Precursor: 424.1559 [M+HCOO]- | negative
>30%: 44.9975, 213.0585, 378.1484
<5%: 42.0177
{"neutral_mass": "379.1575", "candidate_formulas": "C10H25Cl2F2N9 (-0.3 ppm), C18H23ClFN5O (+0.5 ppm), C16H30NO5PS (-1.4 ppm), C21H21F4NO (+4.7 ppm); 41 CHNOPSFCl formulas within 5 ppm", "formula": "C18H23ClFN5O", "smiles": "CC(C)Cn1cc(NC(=O)N2CCN(c3ccc(F)cc3Cl)CC2)cn1", "instrument": "Orbitrap ID-X", "collision_energy": "20% (normalized)"}
